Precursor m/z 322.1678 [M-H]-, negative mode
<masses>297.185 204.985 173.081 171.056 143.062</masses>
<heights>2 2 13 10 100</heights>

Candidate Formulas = C18H21N5O (+1.4 ppm), C13H21F4N5 (+5.5 ppm), C15H27F2NO2S (+6.3 ppm), C11H26N5O4P (+8.8 ppm), C15H31ClNO2P (-9.3 ppm); 23 CHNOPSFCl formulas within 10 ppm
Formula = C18H21N5O
Name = 3-(1H-1,3-benzodiazol-2-yl)-1-[3-(1H-pyrazol-1-yl)piperidin-1-yl]propan-1-one
Smiles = O=C(CCc1nc2ccccc2[nH]1)N1CCCC(n2cccn2)C1
Instrument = Bruker timsTOF Pro 2
Collision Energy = 40 eV
Ccs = 188.2
